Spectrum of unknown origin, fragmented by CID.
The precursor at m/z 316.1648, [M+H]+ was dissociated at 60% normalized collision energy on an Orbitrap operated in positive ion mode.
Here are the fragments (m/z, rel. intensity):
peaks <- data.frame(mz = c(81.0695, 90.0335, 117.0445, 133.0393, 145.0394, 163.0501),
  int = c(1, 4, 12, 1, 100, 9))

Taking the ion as [M+H]+, the neutral mass is 316.1648 - 1.0073 = 315.1575 Da.
16 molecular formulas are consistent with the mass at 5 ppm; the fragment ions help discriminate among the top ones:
C11H22N7O2P +0.8 ppm, 21%
C15H23F2N3S -1.8 ppm, 14%
C17H21N3O3 -2.4 ppm, 100%
C10H18FN9O2 +2.5 ppm, 21%
C10H21N9OS -4.6 ppm, 21%
Going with C17H21N3O3 here - most fragments fit it, -2.4 ppm off, RDBE 9.
Product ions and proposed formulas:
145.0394 C8H5N2O+, loss of C9H17NO2
117.0445 C7H5N2+, loss of C10H17NO3
Putative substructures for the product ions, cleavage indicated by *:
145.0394 *C(=O)c1ccc2cccnn12
117.0445 *c1ccc2cccnn12
Hence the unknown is O=C(c1ccc2cccnn12)N1CCOC2(CCOCC2)CC1, corresponding to C17H21N3O3.
